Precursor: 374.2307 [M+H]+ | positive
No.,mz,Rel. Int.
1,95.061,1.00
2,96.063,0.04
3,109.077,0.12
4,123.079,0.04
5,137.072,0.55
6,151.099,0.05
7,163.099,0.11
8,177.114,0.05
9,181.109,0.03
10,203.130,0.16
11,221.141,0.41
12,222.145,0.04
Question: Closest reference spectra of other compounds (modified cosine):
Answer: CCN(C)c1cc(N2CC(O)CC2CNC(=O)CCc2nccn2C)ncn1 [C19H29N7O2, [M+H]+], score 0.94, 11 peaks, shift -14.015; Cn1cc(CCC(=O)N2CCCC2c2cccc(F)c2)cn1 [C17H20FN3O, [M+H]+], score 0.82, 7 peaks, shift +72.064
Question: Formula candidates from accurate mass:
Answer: C18H27N7O2 (+2.1 ppm), C18H35N3OS2 (+3.4 ppm), C23H27N5 (-8.6 ppm); 38 CHNOPSFCl formulas within 10 ppm
Question: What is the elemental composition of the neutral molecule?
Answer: C18H27N7O2
Question: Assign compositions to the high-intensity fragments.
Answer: 221.141 C11H17N4O+; 203.130 C11H15N4+; 177.114 C9H13N4+; 163.099 C8H11N4+; 151.099 C7H11N4+; 137.072 C7H9N2O+; 109.077 C6H9N2+; 95.061 C5H7N2+
Question: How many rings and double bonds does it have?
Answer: 9
Question: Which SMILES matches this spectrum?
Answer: CN(C)c1cc(N2CC(O)CC2CNC(=O)CCc2nccn2C)ncn1
Question: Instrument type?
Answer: Bruker timsTOF Pro 2
Question: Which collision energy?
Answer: 60 eV
Question: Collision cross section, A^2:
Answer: 193.9
